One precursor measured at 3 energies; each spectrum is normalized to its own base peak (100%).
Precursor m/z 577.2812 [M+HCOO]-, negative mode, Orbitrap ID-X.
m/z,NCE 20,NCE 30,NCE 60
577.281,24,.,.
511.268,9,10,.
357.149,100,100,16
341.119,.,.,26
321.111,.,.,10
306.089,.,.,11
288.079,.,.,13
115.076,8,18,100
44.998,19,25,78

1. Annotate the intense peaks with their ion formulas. 115.076 C6H11O2-; 44.998 CHO2-
2. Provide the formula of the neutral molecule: C30H41FO7
3. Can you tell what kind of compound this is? Pregnane steroids
4. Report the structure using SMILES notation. CC(C)(C)CC(=O)OCC(=O)C12OC(C)(C)OC1CC1C3CCC4=CC(=O)C=CC4(C)C3(F)C(O)CC12C
5. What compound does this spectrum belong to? Triamcinolone hexacetonide
